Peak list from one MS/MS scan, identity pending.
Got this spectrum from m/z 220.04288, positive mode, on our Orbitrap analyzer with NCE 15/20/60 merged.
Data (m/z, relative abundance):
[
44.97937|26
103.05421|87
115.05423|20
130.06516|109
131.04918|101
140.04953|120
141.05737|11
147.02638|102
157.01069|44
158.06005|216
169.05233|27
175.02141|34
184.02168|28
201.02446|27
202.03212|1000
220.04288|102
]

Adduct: [M+H]+
Anyone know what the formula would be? C11H9NO2S
Substructure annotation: carboxylic acid, benzene ring, thiazole
SMILES: O=C(O)c1ncsc1Cc1ccccc1
